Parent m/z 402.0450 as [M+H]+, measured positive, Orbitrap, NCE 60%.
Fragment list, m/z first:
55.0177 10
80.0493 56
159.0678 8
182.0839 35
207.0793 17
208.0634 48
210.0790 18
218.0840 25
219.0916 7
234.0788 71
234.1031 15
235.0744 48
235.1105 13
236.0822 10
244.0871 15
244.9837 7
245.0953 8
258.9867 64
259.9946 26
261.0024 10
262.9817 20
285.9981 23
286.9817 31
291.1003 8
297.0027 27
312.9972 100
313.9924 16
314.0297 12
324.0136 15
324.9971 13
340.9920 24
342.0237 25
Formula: C18H16BrN3O3
Smiles: COC(=O)CCC1N=C(c2ccccn2)c2cc(Br)ccc2NC1=O
